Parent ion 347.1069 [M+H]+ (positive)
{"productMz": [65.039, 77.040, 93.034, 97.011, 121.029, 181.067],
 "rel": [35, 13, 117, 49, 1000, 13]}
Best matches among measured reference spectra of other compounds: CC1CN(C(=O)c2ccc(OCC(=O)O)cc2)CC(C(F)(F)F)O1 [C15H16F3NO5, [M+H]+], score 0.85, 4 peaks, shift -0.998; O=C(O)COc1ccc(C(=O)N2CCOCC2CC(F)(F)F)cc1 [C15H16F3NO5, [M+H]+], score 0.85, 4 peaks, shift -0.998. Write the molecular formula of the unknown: C17H18N2O4S. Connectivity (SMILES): NC(=O)COc1ccccc1C(=O)N1CCOC(c2ccsc2)C1. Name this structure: 2-{2-[2-(thiophen-3-yl)morpholine-4-carbonyl]phenoxy}acetamide. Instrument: Bruker timsTOF Pro 2. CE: 60 eV. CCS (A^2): 180.8.
